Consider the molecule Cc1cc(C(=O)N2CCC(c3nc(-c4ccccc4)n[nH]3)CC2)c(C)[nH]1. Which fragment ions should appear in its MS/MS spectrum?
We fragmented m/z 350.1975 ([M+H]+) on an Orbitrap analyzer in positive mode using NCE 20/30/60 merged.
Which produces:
strong (>30%): 122.0597 [C7H8NO+] 229.1451 [C13H17N4+]
medium (5-30%): 227.1293 [C13H15N4+] 175.0865 [C10H11N2O+]
weak (<5%): 212.1184 [C13H14N3+] 350.1980 [C20H24N5O+] 94.0648 [C6H8N+] 119.0853 67.0540 [C5H7+]
